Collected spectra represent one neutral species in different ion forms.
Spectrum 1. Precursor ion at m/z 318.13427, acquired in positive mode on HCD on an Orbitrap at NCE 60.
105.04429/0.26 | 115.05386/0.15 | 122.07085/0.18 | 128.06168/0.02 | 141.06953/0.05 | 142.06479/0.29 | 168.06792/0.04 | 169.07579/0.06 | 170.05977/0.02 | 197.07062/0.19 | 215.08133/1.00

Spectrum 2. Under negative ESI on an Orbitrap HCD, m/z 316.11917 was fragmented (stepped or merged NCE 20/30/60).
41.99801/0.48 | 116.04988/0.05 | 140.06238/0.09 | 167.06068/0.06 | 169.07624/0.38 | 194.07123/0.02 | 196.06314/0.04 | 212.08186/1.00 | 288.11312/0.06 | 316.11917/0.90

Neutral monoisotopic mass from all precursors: 317.1270 from 318.13427 as [M+H]+; 317.1264 from 316.11917 as [M-H]-.
1. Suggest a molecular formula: C18H15N5O
2. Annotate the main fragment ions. from the [M-H]- precursor, 212.08186 C12H10N3O-, 169.07624 C11H9N2-, 167.06068 C11H7N2-, 41.99801 CNO-
3. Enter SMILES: O=C(NN=Cc1cccnc1)c1[nH]nc2c1CCc1ccccc1-2
